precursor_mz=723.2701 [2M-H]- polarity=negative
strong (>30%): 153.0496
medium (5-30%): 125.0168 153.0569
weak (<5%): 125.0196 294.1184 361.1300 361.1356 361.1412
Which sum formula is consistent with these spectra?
C15H21F3N4OS
Which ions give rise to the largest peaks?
153.0496 C7H9N2S-
What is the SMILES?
O=C(NCC1CCN(CC(F)(F)F)C1)Nc1nc(C2CCC2)cs1
MS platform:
Bruker timsTOF Pro 2
Collision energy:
60 eV
CCS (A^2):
255.9
